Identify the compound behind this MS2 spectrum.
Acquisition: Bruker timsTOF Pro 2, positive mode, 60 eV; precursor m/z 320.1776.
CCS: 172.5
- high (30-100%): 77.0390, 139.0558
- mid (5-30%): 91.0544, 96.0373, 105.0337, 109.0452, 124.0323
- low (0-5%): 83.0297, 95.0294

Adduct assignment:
[M+H]+
Based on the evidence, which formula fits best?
C17H22FN3O2
Resolved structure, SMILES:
COc1ccc(CN2CCOC(Cn3cc(C)cn3)C2)cc1F
